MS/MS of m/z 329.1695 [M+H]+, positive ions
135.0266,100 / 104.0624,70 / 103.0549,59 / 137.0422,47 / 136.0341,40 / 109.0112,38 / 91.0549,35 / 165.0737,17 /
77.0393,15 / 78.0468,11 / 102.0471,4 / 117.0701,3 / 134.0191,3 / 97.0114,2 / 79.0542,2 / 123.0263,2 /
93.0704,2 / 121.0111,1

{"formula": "C19H24N2OS", "fragments": "137.0422 C8H9S+; 136.0341 C8H8S+; 135.0266 C8H7S+; 104.0624 C8H8+; 103.0549 C8H7+", "diagnostic_ions": "91.0549 = benzyl/tropylium; 77.0393 = phenyl", "smiles": "CCSc1ccc(C(C)NC(=O)C(CN)c2ccccc2)cc1", "name": "3-amino-N-{1-[4-(ethylsulfanyl)phenyl]ethyl}-2-phenylpropanamide", "instrument": "Bruker timsTOF Pro 2", "collision_energy": "60 eV"}
